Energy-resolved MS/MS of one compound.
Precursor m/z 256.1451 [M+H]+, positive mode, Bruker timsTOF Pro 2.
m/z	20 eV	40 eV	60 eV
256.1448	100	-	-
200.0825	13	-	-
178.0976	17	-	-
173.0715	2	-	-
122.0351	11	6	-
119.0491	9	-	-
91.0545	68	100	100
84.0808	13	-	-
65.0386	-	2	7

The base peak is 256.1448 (C15H18N3O+) when the collision energy is low and 91.0545 (C7H7+) when it is high.
Q: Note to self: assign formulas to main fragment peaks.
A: 200.0825 C11H10N3O+; 178.0976 C9H12N3O+; 122.0351 C5H4N3O+; 91.0545 C7H7+
Q: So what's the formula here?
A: C15H17N3O
Q: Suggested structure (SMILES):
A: CC(C)CNc1oc(Cc2ccccc2)nc1C#N
